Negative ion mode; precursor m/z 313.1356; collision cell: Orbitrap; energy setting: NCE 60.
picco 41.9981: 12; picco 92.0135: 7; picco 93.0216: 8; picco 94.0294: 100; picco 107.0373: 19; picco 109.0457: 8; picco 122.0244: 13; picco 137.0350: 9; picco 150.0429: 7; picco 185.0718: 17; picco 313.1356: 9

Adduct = [M-H]-
Neutral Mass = 314.1431
Formula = C18H19FN2O2
Precursor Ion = C18H18FN2O2-
Name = 3-{4-[(4-fluorophenyl)methyl]piperidine-1-carbonyl}pyridin-2-ol
Smiles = O=C(c1ccc[nH]c1=O)N1CCC(Cc2ccc(F)cc2)CC1
